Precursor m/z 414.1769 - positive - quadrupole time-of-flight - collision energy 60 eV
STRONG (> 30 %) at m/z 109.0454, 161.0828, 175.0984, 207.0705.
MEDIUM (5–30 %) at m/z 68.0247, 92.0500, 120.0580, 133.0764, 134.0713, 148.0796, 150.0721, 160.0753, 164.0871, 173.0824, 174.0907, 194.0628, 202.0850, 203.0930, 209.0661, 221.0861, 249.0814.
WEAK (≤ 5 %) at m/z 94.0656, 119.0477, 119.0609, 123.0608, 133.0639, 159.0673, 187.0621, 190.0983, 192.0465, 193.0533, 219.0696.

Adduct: [M+H]+
Neutral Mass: 413.1686
Precursor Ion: C21H25FN5OS+
Fragments: 221.0861 C10H13N4S+; 203.0930 C10H11N4O+; 175.0984 C9H11N4+; 160.0753 C10H10NO+; 109.0454 C7H6F+
Diagnostic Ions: 109.0454 = fluorobenzyl
Formula: C21H24FN5OS
Smiles: CSc1nc2nc(C)c(CCC(=O)N(Cc3ccccc3F)C3CC3)c(C)n2n1
